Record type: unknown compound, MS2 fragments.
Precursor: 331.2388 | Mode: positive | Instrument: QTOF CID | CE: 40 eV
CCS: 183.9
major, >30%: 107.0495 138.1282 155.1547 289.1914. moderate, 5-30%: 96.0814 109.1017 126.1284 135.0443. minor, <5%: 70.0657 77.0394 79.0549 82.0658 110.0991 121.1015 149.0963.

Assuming [M+H]+, subtracting the adduct gives 331.2388 - 1.0073 = 330.2315 Da for the neutral.
Taking C20H30N2O2 from the 14 candidates at 10 ppm (+2.4 ppm error, RDBE 7).
Identify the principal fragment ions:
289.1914 C17H25N2O2+, loss of propene (C3H6)
155.1547 C9H19N2+, loss of C11H12O2
138.1282 C9H16N+, loss of C11H15NO2
135.0443 C8H7O2+, loss of C12H24N2
109.1017 C8H13+, loss of C12H18N2O2
107.0495 C7H7O+, loss of C13H24N2O
96.0814 C6H10N+, loss of C14H21NO2
These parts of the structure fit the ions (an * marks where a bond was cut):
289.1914 *Oc1ccccc1CC(=O)N1CC2(CCNCC2)CC1C
155.1547 *N1CC2(CCNCC2)CC1C
138.1282 *CC1(CC(*)C)CCNCC1
135.0443 *Oc1ccccc1CC(*)=O
Correct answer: CC(C)Oc1ccccc1CC(=O)N1CC2(CCNCC2)CC1C with formula C20H30N2O2
